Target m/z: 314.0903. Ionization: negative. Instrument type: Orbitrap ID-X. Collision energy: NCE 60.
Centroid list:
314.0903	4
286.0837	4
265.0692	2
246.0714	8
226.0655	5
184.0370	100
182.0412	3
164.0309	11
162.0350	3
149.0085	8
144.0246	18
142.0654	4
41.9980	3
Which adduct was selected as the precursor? [M-H]-
Give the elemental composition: C17H12F3N3
In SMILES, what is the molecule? FC(F)(F)c1cccc(Nc2ccc(-c3ccccc3)nn2)c1
